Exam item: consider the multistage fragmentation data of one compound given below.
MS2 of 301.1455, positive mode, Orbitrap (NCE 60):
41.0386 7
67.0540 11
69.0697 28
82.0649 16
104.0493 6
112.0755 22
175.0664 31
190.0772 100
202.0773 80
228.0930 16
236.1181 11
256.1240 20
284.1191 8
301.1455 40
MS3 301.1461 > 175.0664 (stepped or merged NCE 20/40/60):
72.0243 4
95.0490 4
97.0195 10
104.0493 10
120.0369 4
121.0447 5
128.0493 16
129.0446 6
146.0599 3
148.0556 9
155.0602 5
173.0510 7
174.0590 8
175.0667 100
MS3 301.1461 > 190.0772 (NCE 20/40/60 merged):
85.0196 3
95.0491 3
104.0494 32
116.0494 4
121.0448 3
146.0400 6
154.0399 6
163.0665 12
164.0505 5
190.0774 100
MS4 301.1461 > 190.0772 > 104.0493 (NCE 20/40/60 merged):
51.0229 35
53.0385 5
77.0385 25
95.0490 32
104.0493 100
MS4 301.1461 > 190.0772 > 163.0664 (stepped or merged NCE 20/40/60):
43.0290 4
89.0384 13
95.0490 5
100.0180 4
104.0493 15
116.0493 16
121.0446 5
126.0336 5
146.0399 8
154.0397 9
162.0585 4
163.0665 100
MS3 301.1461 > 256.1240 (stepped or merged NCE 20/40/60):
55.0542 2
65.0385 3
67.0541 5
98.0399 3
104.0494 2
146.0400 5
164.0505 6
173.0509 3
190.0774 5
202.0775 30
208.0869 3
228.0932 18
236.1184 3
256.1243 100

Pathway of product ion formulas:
C16H18FN4O+ -(C6H10N2O)-> C10H8FN2+
C16H18FN4O+ -(C6H9NO)-> C10H9FN3+ -(CHN)-> C9H8FN2+
C16H18FN4O+ -(CH3NO)-> C15H15FN3+
{"adduct": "[M+H]+", "formula": "C16H17FN4O", "smiles": "c1nc(NC(=O)C2CCNCC2)c(F)c(-c2ccccc2)n1"}
